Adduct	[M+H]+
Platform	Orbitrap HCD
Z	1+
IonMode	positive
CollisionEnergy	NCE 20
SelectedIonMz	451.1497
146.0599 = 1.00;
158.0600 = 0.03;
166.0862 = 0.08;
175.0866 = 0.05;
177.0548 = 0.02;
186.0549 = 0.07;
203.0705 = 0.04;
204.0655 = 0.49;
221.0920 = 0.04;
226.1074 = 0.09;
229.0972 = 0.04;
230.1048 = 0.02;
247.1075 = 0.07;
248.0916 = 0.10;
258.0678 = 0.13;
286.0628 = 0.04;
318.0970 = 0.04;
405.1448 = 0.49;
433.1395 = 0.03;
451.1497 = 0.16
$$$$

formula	C24H22N2O7
groups	carboxylic acid, amide, phenol, benzene ring, indole
name	5-hydroxy-N-{2-[(4-methyl-2-oxo-2H-chromen-7-yl)oxy]propanoyl}tryptophan
smiles	Cc1cc(=O)oc2cc(OC(C)C(=O)NC(Cc3c[nH]c4ccc(O)cc34)C(=O)O)ccc12
